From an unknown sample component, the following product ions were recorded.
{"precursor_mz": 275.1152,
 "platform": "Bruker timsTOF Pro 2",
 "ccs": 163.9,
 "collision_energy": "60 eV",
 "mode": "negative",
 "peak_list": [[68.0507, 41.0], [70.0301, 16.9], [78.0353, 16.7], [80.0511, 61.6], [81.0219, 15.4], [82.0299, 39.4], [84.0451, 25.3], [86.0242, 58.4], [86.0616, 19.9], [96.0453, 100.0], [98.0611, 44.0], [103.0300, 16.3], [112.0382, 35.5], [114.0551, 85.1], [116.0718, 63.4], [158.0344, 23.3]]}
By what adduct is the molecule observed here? [M-H]-. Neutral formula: C13H16N4O3. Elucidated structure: O=C(Nc1cnn2ccccc12)N1CC(O)CC1CO.
